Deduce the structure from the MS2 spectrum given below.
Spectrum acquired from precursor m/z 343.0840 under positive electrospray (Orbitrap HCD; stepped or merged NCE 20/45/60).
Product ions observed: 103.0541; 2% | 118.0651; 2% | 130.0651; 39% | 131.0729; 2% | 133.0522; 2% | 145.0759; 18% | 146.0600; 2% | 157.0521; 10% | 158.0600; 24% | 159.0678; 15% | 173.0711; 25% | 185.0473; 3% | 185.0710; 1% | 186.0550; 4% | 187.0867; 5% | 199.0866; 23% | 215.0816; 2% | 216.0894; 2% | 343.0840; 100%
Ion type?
[M+H]+
What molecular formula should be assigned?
C18H15ClN2O3
Which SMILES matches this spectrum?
O=C(COc1ccc(Cl)cc1)NCc1cccnc1-c1ccco1
